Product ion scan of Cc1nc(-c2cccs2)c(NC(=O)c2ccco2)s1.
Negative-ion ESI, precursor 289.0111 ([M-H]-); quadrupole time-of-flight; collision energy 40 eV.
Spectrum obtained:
[193.9976,100]
[192.9905,24]
[67.0198,18]
[138.9680,11]
[178.9747,8]
[289.0099,6]
[161.0174,6]
[92.9985,3]
[160.0120,2]
[126.9847,2]
CCS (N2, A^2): 163.6
